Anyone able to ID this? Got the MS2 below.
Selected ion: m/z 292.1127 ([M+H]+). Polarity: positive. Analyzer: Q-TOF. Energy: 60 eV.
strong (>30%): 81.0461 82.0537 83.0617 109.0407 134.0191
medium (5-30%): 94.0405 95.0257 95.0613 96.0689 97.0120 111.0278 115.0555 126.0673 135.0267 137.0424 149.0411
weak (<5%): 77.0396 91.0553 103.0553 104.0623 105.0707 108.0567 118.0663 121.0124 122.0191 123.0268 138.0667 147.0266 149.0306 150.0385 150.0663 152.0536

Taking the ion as [M+H]+, the neutral mass is 292.1127 - 1.0073 = 291.1054 Da.
A 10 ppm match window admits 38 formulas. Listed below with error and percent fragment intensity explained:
C11H18FN3O3S +0.5 ppm, 98%
C14H17N3O2S +4.4 ppm, 99%
C11H15F2N3O4 +8.1 ppm, 96%
Coverage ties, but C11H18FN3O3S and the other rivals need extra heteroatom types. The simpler C14H17N3O2S is right (+4.4 ppm; RDBE 8).
Fragment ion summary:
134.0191 C8H6S+, loss of C6H12N3O2
109.0407 C5H5N2O+, loss of C9H13NOS
83.0617 C4H7N2+, loss of C10H11NO2S
82.0537 C4H6N2+, loss of C10H12NO2S
81.0461 C4H5N2+, loss of C10H13NO2S
Fragment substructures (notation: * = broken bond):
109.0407 *C(=O)c1cncn1C
83.0617 *c1cncn1C
82.0537 *c1cncn1C
81.0461 *c1cncn1C
Annotation: Cn1cncc1C(=O)NCC1(C)OCCc2sccc21, C14H17N3O2S
